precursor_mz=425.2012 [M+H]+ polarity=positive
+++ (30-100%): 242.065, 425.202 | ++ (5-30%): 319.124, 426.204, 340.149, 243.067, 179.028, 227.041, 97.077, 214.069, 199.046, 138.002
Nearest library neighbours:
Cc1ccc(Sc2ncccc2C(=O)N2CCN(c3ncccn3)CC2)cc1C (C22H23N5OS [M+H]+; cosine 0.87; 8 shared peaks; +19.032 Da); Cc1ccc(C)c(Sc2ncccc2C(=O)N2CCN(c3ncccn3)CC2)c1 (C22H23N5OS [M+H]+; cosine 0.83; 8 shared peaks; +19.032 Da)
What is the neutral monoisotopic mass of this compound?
424.1933
What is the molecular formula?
C23H28N4O2S
Which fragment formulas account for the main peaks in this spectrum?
340.149 C19H22N3OS+; 242.065 C14H12NOS+; 179.028 C8H7N2OS+
In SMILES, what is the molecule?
Cc1ccc(Sc2ncccc2C(=O)N2CCN(CC(=O)NC3CC3)CC2)c(C)c1
Which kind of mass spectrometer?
Bruker timsTOF Pro 2
CE:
stepped 20/40/60 eV
Collision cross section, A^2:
206.8
